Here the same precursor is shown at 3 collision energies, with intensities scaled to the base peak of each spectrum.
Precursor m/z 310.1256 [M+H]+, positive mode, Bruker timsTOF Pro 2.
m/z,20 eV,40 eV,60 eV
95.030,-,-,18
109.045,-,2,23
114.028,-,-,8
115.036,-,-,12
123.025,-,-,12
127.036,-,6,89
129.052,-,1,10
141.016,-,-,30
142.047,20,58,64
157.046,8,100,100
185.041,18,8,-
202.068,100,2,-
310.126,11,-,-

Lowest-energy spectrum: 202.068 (C9H10F2NO2+) on top. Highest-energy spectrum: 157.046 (C8H7F2O+) on top.
Q: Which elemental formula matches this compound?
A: C16H17F2NO3
Q: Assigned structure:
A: COC(=O)C(NC(=O)CC1C=CCC1)c1cc(F)ccc1F
